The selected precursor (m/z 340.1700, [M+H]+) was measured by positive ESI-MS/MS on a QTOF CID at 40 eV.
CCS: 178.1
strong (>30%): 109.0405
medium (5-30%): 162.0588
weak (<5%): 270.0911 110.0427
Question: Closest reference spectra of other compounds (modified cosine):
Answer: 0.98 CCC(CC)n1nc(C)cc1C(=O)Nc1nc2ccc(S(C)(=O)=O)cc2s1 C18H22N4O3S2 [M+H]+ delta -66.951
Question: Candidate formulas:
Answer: C24H21NO (+1.2 ppm), C16H25N3O3S (+3.1 ppm), C12H25N3O8 (-4.2 ppm), C18H26ClNO3 (+7.7 ppm), C13H21N7O4 (-8.2 ppm); 40 CHNOPSFCl formulas within 10 ppm
Question: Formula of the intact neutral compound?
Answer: C16H25N3O3S
Question: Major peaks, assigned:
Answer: 270.0911 C11H16N3O3S+, 162.0588 C6H12NO2S+, 109.0405 C5H5N2O+
Question: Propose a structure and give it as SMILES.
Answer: CCC(CC)n1nc(C)cc1C(=O)N1CC2CS(=O)(=O)CC2C1
